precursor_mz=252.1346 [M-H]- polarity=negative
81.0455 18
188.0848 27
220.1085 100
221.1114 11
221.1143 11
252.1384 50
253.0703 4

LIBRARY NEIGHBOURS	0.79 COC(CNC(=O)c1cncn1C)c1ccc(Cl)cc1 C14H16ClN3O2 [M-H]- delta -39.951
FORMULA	C12H19N3O3
FRAGMENTS	220.1085 C11H14N3O2-, 188.0848 C10H10N3O-, 81.0455 C4H5N2-
NEUTRAL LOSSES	CH4O (methanol) to 220.1085
SMILES	COCC1CC(OC)CN1C(=O)c1c[nH]c(C)n1
INSTRUMENT	Bruker timsTOF Pro 2
COLLISION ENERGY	20 eV
CCS	161.5
